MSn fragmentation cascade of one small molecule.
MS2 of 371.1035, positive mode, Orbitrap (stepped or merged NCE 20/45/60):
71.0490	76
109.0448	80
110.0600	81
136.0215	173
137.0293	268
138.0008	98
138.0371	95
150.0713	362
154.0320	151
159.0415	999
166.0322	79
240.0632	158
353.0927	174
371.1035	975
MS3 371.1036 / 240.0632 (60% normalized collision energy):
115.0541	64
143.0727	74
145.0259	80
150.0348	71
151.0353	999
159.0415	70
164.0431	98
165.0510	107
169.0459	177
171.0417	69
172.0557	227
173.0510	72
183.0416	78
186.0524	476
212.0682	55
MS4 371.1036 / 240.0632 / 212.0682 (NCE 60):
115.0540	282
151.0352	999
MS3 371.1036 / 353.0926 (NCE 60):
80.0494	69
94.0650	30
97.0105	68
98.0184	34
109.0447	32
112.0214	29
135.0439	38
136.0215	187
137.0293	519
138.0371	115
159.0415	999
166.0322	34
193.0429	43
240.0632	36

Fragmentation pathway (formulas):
C17H18F3N2O2S+, minus H2O gives C17H16F3N2OS+
Precursor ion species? [M+H]+. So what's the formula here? C17H17F3N2O2S. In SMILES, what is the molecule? CN(Cc1ccccc1C(F)(F)F)C(=O)c1cnc(C2CCCO2)s1.
